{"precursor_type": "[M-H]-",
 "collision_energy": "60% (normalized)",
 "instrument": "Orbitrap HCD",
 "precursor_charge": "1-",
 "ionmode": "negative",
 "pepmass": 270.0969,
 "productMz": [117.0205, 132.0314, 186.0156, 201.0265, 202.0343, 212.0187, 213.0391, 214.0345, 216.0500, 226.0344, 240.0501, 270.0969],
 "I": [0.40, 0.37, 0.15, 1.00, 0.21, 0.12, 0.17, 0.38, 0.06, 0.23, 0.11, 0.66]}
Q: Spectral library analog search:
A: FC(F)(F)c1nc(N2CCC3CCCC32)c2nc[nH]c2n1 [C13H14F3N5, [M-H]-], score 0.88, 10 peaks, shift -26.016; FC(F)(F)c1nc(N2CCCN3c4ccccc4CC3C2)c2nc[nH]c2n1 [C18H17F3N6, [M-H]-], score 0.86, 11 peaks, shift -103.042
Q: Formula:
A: C11H12F3N5
Q: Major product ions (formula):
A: 226.0344 C8H3F3N5-, 214.0345 C7H3F3N5-, 202.0343 C6H3F3N5-, 132.0314 C5H2N5-, 117.0205 C5HN4-
Q: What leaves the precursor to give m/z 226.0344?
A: C3H8
Q: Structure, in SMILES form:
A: c1(C(F)(F)F)nc(N2CCCCC2)c2[nH]cnc2n1
